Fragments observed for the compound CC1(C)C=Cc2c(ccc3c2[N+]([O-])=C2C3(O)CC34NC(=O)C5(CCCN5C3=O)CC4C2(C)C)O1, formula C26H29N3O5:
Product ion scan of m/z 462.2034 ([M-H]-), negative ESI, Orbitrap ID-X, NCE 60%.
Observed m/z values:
# s [over 30%]
214.0501 [C12H8NO3-] 165.0666 [C8H9N2O2-] 242.0808 [C14H12NO3-] 198.0553 [C12H8NO2-] 230.0817 [C13H12NO3-] 160.0402 [C9H6NO2-] 200.0710 [C12H10NO2-] 159.0326 [C9H5NO2-] 214.0867 [C13H12NO2-] 146.0246 [C8H4NO2-] 228.0656 [C13H10NO3-]
# m [5 to 30%]
151.0512 [C7H7N2O2-] 229.0734 [C13H11NO3-] 163.0508 [C8H7N2O2-] 282.1118 [C17H16NO3-] 224.0703 [C14H10NO2-] 269.0911 41.9982 [CNO-] 188.0703
